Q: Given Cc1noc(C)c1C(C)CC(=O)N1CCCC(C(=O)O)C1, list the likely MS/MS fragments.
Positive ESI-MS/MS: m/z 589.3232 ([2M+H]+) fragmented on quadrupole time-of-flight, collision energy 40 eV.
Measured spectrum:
m/z (Th),I(rel)
295.1653,1.000
130.0869,0.151
277.1529,0.075
249.1603,0.047
